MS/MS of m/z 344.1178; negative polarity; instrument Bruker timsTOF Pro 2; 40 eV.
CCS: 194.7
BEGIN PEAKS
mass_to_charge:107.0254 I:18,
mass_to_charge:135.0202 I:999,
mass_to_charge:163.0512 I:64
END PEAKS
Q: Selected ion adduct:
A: [M-H]-
Q: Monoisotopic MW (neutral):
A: 345.1244
Q: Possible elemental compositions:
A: C13H17F2N5O4 (+0.6 ppm), C18H20ClN3O2 (+1.9 ppm), C12H22ClF2N3O4 (-4.7 ppm); 67 CHNOPSFCl formulas within 10 ppm
Q: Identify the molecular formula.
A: C18H20ClN3O2
Q: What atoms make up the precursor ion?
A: C18H19ClN3O2-
Q: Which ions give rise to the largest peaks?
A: 163.0512 C8H7N2O2-; 135.0202 C6H3N2O2-
Q: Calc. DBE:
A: 10
Q: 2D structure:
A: CCn1cc(NC(=O)N2CC(Cc3ccccc3Cl)C2)ccc1=O
